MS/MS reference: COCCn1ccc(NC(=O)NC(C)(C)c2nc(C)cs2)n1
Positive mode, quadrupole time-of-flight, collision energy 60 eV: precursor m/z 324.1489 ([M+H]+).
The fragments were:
168.078 4 C7H10N3O2+
140.053 100 C7H10NS+
136.051 30 C6H6N3O+
118.040 3 C6H4N3+
112.022 8
110.072 2 C5H8N3+
110.035 7 C4H4N3O+
108.056 5 C5H6N3+
100.022 10 C4H6NS+
93.046 3 C5H5N2+
81.045 7 C4H5N2+
73.011 9
CCS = 174.4
